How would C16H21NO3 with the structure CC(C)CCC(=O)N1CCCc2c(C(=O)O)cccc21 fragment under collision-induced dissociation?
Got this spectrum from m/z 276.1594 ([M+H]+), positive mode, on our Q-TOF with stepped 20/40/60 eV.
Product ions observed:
   Product m/z         height            Ion
      276.1601            999     C16H22NO3+
      106.0658            548         C7H8N+
      150.0557            277       C8H8NO2+
      178.0872            223     C10H12NO2+
      134.0974            137        C9H12N+
       81.0701            112          C6H9+
       79.0546             67          C6H7+
       77.0389             62          C6H5+
      132.0817             61        C9H10N+
      160.0763             51      C10H10NO+
      133.0883             39        C9H11N+
Ion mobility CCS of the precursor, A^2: 166.4
